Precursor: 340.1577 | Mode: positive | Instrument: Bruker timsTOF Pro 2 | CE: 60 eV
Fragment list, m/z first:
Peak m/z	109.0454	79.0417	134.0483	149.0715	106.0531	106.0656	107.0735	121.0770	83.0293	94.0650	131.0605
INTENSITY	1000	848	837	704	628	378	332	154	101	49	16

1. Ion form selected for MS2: [M+H]+
2. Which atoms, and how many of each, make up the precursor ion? C18H19FN5O+
3. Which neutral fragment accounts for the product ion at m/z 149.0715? C10H10FN3
4. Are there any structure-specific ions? 109.0454 = fluorobenzyl
5. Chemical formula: C18H18FN5O
6. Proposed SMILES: CC(NC(=O)Nc1ccnn1Cc1ccccc1F)c1ccncc1
